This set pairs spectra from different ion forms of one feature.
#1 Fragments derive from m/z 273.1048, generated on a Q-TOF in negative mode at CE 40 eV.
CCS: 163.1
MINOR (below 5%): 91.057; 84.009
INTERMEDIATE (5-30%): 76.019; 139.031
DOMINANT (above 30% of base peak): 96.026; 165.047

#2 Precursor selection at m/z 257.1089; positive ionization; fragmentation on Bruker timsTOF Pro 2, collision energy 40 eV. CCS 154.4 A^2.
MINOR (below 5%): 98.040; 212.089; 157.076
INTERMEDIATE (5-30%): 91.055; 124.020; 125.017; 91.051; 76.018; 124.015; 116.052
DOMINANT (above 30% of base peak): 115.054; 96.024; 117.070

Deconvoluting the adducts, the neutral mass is 274.1121 from 273.1048 as [M-H]-, 274.1122 from 257.1089 as [M+H-H2O]+.
{"formula": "C15H15FN2O2", "fragments": "from the [M+H-H2O]+ precursor, 124.020 C6H3FNO+, 117.070 C9H9+, 115.054 C9H7+, 96.024 C5H3FN+, 76.018 C5H2N+", "smiles": "O=C(NC(CO)Cc1ccccc1)c1cncc(F)c1"}
